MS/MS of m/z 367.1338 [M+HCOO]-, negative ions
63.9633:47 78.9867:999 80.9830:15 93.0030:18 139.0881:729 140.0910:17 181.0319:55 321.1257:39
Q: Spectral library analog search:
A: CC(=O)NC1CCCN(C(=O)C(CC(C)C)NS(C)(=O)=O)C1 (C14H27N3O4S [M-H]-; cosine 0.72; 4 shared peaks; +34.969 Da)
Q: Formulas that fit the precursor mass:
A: C16H22N2O3S (+1.5 ppm), C19H18F4 (+3.5 ppm), C13H21ClF2N4O (-5.0 ppm), C11H22F4N2O2S (+5.5 ppm), C15H25Cl2FN2 (-7.1 ppm); 45 CHNOPSFCl formulas within 10 ppm
Q: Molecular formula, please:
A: C16H22N2O3S
Q: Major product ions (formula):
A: 181.0319 C9H9O2S-, 139.0881 C7H11N2O-, 78.9867 CH3O2S-
Q: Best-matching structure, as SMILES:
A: CS(=O)(=O)CC(NC(=O)NC1C=CCCC1)c1ccccc1
Q: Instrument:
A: Bruker timsTOF Pro 2
Q: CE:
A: 20 eV
Q: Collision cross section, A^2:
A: 188.3
